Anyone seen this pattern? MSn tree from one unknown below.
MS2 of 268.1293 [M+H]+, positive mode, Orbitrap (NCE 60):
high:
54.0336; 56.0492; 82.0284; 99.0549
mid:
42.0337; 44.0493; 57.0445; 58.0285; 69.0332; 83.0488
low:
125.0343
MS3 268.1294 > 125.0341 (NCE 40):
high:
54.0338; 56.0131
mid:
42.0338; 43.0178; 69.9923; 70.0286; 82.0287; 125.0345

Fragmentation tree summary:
C12H18N3O4+ -(C7H13NO2)-> C5H5N2O2+
- Which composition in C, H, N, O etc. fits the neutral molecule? C12H17N3O4
- Please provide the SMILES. Cc1cc(NC(=O)NCC2CC3COCC3O2)on1
